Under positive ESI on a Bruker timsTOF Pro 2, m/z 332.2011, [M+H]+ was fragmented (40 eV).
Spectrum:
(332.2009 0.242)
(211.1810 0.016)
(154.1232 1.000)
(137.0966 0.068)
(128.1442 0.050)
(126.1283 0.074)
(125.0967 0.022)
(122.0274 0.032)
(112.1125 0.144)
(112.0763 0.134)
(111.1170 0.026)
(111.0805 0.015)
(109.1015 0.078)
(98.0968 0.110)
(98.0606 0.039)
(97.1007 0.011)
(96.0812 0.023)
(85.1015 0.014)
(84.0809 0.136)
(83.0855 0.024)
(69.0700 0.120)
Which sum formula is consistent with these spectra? C15H29N3O3S
RDB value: 3
Which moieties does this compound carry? sulfonamide, urea
Best-matching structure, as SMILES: O=S(=O)(CC)N1CC(CNC(=O)N2CCCC(C)(C)CC2)C1
Name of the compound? N-{[1-(ethanesulfonyl)azetidin-3-yl]methyl}-4,4-dimethylazepane-1-carboxamide
